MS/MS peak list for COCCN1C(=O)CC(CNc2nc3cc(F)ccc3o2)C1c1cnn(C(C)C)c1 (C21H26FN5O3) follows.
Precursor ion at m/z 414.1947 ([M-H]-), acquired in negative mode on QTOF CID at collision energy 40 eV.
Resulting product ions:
1) 151.031 : 1000 [C7H4FN2O-]
2) 150.023 : 969
3) 414.197 : 350 [C21H25FN5O3-]
4) 136.020 : 59 [C7H3FNO-]
5) 126.036 : 43
6) 149.108 : 39 [C9H13N2-]
Ion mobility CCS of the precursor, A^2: 198.3
